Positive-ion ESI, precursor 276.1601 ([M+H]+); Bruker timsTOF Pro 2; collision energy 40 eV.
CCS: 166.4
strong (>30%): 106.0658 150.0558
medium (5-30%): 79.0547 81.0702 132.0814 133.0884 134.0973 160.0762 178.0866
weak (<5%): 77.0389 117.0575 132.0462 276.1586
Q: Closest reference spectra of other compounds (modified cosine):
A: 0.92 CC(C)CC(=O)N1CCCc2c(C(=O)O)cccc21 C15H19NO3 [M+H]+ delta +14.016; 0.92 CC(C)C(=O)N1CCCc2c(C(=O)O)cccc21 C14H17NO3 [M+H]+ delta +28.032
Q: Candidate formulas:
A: C9H21N7OS (0.0 ppm), C16H21NO3 (+2.5 ppm), C14H23F2NS (+3.3 ppm), C9H18FN7O2 (+8.1 ppm); 10 CHNOPSFCl formulas within 10 ppm
Q: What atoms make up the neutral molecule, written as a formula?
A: C16H21NO3
Q: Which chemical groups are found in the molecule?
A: carboxylic acid, amide, benzene ring
Q: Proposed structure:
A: CC(C)CCC(=O)N1CCCc2c(C(=O)O)cccc21
